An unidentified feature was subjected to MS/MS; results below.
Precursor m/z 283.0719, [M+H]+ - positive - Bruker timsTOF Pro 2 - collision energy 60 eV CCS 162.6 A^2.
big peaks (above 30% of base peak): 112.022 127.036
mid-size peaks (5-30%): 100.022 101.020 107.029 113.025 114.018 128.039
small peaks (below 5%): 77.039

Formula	C13H12F2N2OS
Name	2-(3,4-difluorophenyl)-N-[2-(1,3-thiazol-2-yl)ethyl]acetamide
Smiles	O=C(Cc1ccc(F)c(F)c1)NCCc1nccs1
